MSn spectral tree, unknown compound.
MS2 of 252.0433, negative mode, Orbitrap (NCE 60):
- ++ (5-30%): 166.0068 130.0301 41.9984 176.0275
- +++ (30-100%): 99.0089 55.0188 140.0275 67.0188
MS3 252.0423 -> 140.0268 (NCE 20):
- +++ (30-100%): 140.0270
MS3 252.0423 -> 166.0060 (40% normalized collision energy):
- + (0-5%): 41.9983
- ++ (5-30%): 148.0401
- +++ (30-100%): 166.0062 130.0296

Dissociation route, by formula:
C12H11ClNO3- -(C5H4O3)-> C7H7ClN-
C12H11ClNO3- -(C4H6O2)-> C8H5ClNO-
1. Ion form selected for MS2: [M-H]-
2. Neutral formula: C12H12ClNO3
3. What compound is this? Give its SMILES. Cc1ccc(Cl)cc1N1CC(C(=O)O)CC1=O
